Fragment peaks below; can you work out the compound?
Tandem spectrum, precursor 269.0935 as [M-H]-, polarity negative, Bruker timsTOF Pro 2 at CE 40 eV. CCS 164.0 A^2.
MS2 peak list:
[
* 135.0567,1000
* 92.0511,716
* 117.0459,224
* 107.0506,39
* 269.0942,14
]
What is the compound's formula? C15H14N2O3
Any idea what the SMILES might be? Cc1ccc(O)c(C(=O)Nc2ccc(C(N)=O)cc2)c1
Which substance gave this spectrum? N-(4-carbamoylphenyl)-2-hydroxy-5-methylbenzamide
